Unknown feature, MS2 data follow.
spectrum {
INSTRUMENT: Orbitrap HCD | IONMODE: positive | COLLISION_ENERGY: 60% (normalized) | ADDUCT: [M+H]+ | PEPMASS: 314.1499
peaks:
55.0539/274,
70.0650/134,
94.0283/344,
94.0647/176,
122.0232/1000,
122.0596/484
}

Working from [M+H]+: M = 314.1499 - 1.0073 = 313.1426 Da.
The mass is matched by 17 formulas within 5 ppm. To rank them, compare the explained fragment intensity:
C17H19N3O3 -0.1 ppm, 100%
C12H20ClN7O +2.7 ppm, 100%
C11H20N7O2P +3.2 ppm, 100%
C14H20FN3O4 -3.7 ppm, 100%
Rather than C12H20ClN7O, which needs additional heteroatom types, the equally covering C17H19N3O3 is selected (-0.1 ppm, RDBE 10).
The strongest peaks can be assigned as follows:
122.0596 C7H8NO+, loss of C10H12N2O2
122.0232 C6H4NO2+, loss of C11H16N2O
94.0647 C6H8N+, loss of C11H12N2O3
94.0283 C5H4NO+, loss of C12H16N2O2
55.0539 C4H7+, loss of C13H13N3O3
Proposed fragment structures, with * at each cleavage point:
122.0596 *CC(O)c1ccccn1
122.0232 *Oc1cc(C(*)=O)ccn1
94.0647 *C(*)c1ccccn1
94.0283 *Oc1cc(*)ccn1
Result: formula C17H19N3O3, SMILES O=C(NCC(O)c1ccccn1)c1ccnc(OCC2CC2)c1
